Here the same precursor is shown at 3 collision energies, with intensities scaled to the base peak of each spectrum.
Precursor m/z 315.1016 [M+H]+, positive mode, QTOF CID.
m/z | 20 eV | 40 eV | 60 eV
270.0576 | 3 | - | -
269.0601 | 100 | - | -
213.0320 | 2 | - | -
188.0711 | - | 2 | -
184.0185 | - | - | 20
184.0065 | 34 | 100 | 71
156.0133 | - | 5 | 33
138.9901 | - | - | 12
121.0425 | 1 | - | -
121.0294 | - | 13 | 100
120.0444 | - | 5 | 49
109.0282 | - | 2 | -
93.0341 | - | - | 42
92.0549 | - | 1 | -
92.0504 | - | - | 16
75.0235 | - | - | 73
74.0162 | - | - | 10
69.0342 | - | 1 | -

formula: C13H18N2O5S
smiles: CCOC(=O)C(C)CNC(=O)c1ccc(S(N)(=O)=O)cc1
name: ethyl 2-methyl-3-[(4-sulfamoylphenyl)formamido]propanoate
